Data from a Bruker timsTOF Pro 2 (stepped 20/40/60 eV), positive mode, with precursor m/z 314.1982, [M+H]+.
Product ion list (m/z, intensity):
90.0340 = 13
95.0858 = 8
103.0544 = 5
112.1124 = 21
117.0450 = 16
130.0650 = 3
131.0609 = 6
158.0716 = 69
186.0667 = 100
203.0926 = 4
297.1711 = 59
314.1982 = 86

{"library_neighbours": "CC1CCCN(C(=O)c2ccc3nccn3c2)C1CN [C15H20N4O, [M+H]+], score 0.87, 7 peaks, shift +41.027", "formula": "C17H23N5O", "precursor_ion": "C17H24N5O+", "fragments": "297.1711 C17H21N4O+, 186.0667 C10H8N3O+, 158.0716 C9H8N3+", "smiles": "Cc1nnc(-c2ccc(C(=O)N3CCCC(C)C3CN)cc2)[nH]1"}
